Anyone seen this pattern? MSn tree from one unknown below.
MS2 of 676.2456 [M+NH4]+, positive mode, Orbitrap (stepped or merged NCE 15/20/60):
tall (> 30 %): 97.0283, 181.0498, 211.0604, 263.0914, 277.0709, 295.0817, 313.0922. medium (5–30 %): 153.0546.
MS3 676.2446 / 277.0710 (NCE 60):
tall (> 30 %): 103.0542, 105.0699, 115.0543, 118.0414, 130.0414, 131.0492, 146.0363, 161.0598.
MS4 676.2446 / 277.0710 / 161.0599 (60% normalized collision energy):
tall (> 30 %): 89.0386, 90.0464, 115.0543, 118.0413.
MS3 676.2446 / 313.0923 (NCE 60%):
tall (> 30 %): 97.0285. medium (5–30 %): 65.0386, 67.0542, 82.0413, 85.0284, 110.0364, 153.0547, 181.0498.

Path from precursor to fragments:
C29H42NO17+, minus C15H29NO11 gives C14H13O6+, minus C4H4O4 gives C10H9O2+
C29H42NO17+, minus C15H25NO9 gives C14H17O8+
Formula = C29H38O17
Smiles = COc1cc(C(=O)OCC2(O)COC(OCC3OC(Oc4c(OC)cc(CO)cc4OC)C(O)C(O)C3O)C2O)cc(OC)c1O
